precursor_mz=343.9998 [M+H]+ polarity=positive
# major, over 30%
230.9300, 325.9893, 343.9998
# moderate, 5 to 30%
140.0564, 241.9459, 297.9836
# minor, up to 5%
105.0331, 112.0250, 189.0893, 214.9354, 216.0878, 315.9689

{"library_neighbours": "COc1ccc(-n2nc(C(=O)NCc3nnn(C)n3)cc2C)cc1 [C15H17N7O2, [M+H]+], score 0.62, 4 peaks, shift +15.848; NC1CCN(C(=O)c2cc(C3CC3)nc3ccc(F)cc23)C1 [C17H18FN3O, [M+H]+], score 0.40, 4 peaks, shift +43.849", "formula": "C10H10IN5O", "fragments": "325.9893 C10H9IN5+, 315.9689 C8H7IN5O+, 230.9300 C7H4IO+, 216.0878 C10H10N5O+, 140.0564 C4H6N5O+", "neutral_losses": "H2O (water) to 325.9893; C2H4 (ethylene) to 315.9689; HI (hydrogen iodide) to 216.0878", "diagnostic_ions": "105.0331 = benzoyl", "smiles": "n1(CC)nnc(NC(=O)c2ccccc2I)n1", "instrument": "Orbitrap ID-X", "collision_energy": "NCE 20%"}
